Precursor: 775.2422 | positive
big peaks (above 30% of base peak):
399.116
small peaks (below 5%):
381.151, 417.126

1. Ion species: [2M+Na]+
2. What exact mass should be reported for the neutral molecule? 376.1257
3. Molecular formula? C19H21FN2O3S
4. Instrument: Bruker timsTOF Pro 2
5. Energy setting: 20/40/60 eV combined
6. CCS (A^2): 280.4
